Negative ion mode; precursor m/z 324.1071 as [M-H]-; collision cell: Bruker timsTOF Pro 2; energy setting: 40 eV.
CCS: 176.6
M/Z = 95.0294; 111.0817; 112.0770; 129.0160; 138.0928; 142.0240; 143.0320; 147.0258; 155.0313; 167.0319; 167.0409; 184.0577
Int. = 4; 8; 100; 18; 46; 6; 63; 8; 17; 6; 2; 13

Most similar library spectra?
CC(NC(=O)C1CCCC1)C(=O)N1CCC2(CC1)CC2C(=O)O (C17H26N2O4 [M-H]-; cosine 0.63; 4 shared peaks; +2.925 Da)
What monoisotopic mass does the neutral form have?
325.1126
Identify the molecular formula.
C16H17F2NO4
Structure, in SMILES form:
O=C(O)C1(C(=O)NC2COc3c(F)cc(F)cc3C2)CCCC1
